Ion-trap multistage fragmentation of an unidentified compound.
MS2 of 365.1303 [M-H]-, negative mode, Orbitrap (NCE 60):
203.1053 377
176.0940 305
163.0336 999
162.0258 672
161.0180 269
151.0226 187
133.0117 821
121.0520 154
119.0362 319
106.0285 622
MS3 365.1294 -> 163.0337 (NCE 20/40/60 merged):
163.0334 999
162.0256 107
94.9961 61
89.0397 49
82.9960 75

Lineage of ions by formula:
C17H17N8S- -(C9H10N6)-> C8H7N2S-
Question: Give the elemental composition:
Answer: C17H18N8S
Question: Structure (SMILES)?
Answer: c1csc(-c2[nH]ncc2CN2CCN(c3cnn4cnnc4c3)CC2)c1
Question: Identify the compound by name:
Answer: 1-{[3-(THIOPHEN-2-YL)-1H-PYRAZOL-4-YL]METHYL}-4-{[1,2,4]TRIAZOLO[4,3-B]PYRIDAZIN-7-YL}PIPERAZINE
